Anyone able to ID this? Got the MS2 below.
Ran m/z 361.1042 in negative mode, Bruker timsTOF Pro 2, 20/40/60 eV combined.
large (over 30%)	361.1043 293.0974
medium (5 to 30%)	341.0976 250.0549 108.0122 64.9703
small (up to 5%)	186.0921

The [M-H]- assignment implies a neutral mass of 361.1042 + 1.0073 = 362.1115 Da.
115 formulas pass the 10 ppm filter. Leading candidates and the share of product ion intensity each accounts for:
C15H20F2N2O4S +0.8 ppm, 100%
C12H21F3N2O5S -2.4 ppm, 97%
C9H24FN6O2PS2 -2.5 ppm, 100%
C10H21ClF2N6O2S +3.2 ppm, 100%
Parsimony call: C15H20F2N2O4S (+0.8 ppm, RDBE 6) beats C9H24FN6O2PS2, which covers the fragments equally but needs more heteroatom kinds.
Annotated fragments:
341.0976 C15H18FN2O4S-, loss of hydrogen fluoride (FH)
186.0921 C12H12NO-, loss of C3H7F2NO3S
108.0122 C2H6NO2S-, loss of C13H13F2NO2
64.9703 HO2S-, loss of C15H18F2N2O2
Our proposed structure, CCNS(=O)(=O)c1ccc(C)c(C(=O)N2CCC(OC(F)F)C2)c1, matches the formula C15H20F2N2O4S.
Chiral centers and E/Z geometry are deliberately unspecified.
